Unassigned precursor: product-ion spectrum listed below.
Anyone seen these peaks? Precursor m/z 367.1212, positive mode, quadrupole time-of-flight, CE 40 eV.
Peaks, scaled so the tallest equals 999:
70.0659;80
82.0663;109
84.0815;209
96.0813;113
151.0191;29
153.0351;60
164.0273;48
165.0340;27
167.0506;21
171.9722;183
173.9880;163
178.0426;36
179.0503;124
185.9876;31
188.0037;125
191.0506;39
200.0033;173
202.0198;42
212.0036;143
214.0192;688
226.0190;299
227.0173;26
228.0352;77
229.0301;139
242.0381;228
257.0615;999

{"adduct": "[M+H]+", "formula": "C16H20Cl2N6", "rdbe": "9", "smiles": "Clc1ccc(N2CCCN(Cc3nnnn3C3CC3)CC2)cc1Cl"}
